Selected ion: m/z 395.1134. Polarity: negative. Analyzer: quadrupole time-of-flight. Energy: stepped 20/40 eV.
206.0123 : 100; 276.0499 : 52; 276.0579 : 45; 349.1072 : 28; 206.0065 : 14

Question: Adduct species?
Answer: [M+HCOO]-
Question: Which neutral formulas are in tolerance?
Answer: C16H19ClN4O3 (+1.8 ppm), C25H18S (+6.5 ppm), C19H15FN4O2 (-7.7 ppm), C8H24FN6O2PS2 (+8.0 ppm), C17H22N2O2S2 (+8.4 ppm); 101 CHNOPSFCl formulas within 10 ppm
Question: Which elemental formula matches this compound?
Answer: C16H19ClN4O3
Question: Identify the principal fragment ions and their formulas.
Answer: 349.1072 C16H18ClN4O3-, 206.0123 C9H5ClN3O-
Question: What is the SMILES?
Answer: CNC(=O)CC1(O)CCCN(c2nc(-c3cccc(Cl)c3)no2)C1
